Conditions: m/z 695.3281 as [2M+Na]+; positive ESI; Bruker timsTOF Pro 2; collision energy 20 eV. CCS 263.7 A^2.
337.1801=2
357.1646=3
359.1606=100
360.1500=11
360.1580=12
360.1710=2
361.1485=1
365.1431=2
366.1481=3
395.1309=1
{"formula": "C18H20N6O", "rdbe": "12"}
